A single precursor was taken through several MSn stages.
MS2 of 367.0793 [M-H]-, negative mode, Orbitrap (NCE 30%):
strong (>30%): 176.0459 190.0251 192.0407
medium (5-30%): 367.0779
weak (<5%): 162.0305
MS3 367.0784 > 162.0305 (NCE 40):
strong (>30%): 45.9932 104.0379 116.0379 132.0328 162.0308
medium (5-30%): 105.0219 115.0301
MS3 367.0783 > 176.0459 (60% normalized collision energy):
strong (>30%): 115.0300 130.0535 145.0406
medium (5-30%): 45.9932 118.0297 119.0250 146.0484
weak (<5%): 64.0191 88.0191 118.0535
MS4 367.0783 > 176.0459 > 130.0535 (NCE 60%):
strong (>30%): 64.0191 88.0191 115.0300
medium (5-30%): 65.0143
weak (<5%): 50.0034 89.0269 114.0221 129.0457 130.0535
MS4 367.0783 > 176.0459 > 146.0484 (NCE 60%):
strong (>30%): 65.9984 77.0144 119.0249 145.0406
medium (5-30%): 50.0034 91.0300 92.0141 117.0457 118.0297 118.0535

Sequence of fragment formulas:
C16H11N6O5- -(C9H7N3O3)-> C7H4N3O2-
C16H11N6O5- -(C8H5N3O3)-> C8H6N3O2- -(NO2)-> C8H6N2-
C16H11N6O5- -(C8H5N3O3)-> C8H6N3O2- -(NO)-> C8H6N2O-
Elemental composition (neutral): C16H12N6O5. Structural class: Organoheterocyclic compounds / Benzimidazoles. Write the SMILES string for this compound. [N+](=O)([O-])c1ccc2nc(COCc3nc4ccc([N+](=O)[O-])cc4[nH]3)[nH]c2c1.
